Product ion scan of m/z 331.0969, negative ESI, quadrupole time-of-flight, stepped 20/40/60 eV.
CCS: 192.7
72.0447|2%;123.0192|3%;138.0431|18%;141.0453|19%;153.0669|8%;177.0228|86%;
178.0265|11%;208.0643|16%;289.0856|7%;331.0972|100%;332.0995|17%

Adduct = [M-H]-
Formula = C16H17ClN4O2
Rdbe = 10
Groups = amide, benzene ring, imidazole, aryl chloride
Smiles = Cc1nc(C(=O)N(C)C(C)c2nc3cc(Cl)ccc3[nH]2)c(C)o1
